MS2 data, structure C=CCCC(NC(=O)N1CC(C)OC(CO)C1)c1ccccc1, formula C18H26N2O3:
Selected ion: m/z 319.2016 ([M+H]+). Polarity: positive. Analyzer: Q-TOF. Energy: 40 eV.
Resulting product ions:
Intense (>30%): m/z 91.055 [C7H7+]
Moderate (5-30%): m/z 132.103 [C6H14NO2+]	114.092 [C6H12NO+]	145.102 [C11H13+]	70.066 [C4H8N+]
Faint (<5%): m/z 117.070 [C9H9+]	84.082 [C5H10N+]	72.081 [C4H10N+]	88.076 [C4H10NO+]
